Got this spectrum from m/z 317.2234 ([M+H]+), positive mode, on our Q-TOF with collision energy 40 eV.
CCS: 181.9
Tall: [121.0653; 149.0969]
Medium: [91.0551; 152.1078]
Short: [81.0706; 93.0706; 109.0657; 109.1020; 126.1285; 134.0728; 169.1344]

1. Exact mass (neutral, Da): 316.2151
2. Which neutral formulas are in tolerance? C17H33O3P (-1.9 ppm), C19H28N2O2 (+3.3 ppm), C9H26F2N8O2 (+4.6 ppm), C14H29ClN6 (+6.0 ppm), C12H25FN8O (+8.2 ppm); 13 CHNOPSFCl formulas within 10 ppm
3. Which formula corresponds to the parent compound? C19H28N2O2
4. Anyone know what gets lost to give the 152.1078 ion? C10H15NO
5. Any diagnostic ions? 91.0551 = benzyl/tropylium
6. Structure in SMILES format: c1(OC)ccc(C(CC)NC(=O)N2CCC3(CCC3)CC2)cc1
